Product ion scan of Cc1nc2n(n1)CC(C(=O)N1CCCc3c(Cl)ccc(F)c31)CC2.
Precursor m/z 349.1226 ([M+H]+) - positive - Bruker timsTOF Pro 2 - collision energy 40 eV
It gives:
+++ [over 30%] at m/z 136.0873 [C7H10N3+], 198.0480 [C10H10ClFN+], 349.1231 [C17H19ClFN4O+].
++ [5 to 30%] at m/z 110.0715 [C5H8N3+], 164.0821 [C8H10N3O+], 183.9965 [C8H4ClFNO+], 186.0481 [C9H10ClFN+], 240.0591 [C12H12ClFNO+].
Ion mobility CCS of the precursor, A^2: 180.3
